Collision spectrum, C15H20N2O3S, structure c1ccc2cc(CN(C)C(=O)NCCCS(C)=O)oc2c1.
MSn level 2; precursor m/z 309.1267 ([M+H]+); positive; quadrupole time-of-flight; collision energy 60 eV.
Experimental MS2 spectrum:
77.038 24
102.047 3
103.054 21
105.034 5
131.049 100
